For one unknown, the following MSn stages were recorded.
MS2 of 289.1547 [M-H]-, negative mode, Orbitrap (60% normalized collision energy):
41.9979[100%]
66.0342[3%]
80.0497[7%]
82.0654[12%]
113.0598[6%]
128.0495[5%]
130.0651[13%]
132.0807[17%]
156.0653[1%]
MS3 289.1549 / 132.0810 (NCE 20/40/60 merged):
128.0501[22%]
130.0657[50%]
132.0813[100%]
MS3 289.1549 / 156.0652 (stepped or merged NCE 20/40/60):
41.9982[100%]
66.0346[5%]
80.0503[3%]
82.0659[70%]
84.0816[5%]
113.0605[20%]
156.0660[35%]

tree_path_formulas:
C16H21N2O3-, minus C7H11NO3 gives C9H10N-
Formula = C16H22N2O3
Smiles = CCC(C)C(NC(=O)N1CCCc2ccccc21)C(=O)O
